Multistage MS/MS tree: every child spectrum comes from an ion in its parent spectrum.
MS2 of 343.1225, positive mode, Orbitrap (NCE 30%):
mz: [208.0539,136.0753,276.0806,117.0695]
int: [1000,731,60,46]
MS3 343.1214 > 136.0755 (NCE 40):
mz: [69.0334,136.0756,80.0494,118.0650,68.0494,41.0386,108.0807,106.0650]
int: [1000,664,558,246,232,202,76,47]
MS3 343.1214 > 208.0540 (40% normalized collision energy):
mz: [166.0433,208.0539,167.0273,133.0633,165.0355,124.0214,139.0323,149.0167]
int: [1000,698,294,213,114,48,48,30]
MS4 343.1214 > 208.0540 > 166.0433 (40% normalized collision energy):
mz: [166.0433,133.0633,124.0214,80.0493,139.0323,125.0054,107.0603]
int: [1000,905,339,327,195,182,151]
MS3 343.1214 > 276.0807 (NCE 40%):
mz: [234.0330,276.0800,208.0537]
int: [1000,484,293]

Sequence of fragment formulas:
C17H19N4O2S+ -(C9H9N3OS)-> C8H10NO+
C17H19N4O2S+ -(C8H9NO)-> C9H10N3OS+ -(C2H2O)-> C7H8N3S+
C17H19N4O2S+ -(C4H5N)-> C13H14N3O2S+
{"adduct": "[M+H]+", "formula": "C17H18N4O2S", "smiles": "CC(=O)Nc1ccc2nc(NC(=O)CCCn3cccc3)sc2c1"}
